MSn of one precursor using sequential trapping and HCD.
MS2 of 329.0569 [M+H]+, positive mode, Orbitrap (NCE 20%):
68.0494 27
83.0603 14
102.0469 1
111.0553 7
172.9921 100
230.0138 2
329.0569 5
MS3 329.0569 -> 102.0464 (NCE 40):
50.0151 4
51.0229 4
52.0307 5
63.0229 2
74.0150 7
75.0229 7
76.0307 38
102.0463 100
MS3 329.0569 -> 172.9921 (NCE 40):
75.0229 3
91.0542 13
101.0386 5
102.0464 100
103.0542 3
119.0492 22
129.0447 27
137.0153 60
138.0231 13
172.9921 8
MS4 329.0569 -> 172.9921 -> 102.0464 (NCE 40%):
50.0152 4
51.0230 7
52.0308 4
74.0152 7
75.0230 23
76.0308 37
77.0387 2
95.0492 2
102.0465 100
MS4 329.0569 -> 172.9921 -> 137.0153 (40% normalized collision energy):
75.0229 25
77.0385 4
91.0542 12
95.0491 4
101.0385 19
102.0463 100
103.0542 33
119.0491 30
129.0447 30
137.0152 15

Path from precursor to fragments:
C13H15Cl2N4O2+ -(C5H9Cl2N4O2)-> C8H6+
C13H15Cl2N4O2+ -(C5H8N4O2)-> C8H7Cl2+ -(Cl2H)-> C8H6+
C13H15Cl2N4O2+ -(C5H8N4O2)-> C8H7Cl2+ -(ClH)-> C8H6Cl+
1. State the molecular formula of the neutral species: C13H14Cl2N4O2
2. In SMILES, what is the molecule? CC(NC(=O)Cn1cc(CO)nn1)c1ccc(Cl)cc1Cl
